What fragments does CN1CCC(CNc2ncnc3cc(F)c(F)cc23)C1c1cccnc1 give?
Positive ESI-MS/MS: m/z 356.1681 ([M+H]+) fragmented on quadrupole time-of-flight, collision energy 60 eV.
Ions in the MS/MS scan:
80.0508,12
96.0821,24
115.0559,6
117.0582,40
118.0649,22
120.0816,64
130.0659,37
132.0813,15
138.0152,7
140.0312,8
144.0813,8
165.0266,100
167.0421,34
173.1080,14
174.0472,9
194.0532,64
